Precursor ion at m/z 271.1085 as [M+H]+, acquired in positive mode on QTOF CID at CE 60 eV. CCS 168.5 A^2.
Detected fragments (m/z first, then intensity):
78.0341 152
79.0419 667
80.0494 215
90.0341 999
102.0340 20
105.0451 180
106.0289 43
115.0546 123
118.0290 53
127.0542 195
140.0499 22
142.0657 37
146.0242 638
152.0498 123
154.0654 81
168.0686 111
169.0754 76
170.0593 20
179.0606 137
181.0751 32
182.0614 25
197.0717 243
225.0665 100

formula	C15H14N2O3
smiles	N(C(=O)c1ccncc1)c1ccccc1C(=O)OCC
